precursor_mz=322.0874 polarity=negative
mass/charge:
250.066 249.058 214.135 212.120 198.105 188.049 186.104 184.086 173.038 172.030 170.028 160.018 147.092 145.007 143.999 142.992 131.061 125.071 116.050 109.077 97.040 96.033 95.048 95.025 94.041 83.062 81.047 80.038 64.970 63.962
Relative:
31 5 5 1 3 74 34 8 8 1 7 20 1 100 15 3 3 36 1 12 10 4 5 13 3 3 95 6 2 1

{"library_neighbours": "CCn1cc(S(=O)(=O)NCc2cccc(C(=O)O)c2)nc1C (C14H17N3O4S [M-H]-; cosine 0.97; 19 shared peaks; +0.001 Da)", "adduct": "[M-H]-", "candidate_formulas": "C14H17N3O4S (+2.2 ppm), C8H17ClF3N5O3 (-7.8 ppm), C10H21Cl2F2N3O2 (-9.9 ppm); 65 CHNOPSFCl formulas within 10 ppm", "formula": "C14H17N3O4S", "fragments": "250.066 C11H12N3O2S-; 188.049 C6H10N3O2S-; 160.018 C4H6N3O2S-; 145.007 C4H5N2O2S-; 81.047 C4H5N2-", "smiles": "c1(C(=O)O)ccc(CNS(=O)(=O)c2cn(CC)c(C)n2)cc1", "name": "4-[(1-ethyl-2-methyl-1H-imidazole-4-sulfonamido)methyl]benzoic acid", "instrument": "Bruker timsTOF Pro 2", "collision_energy": "40 eV", "ccs": "168.7"}
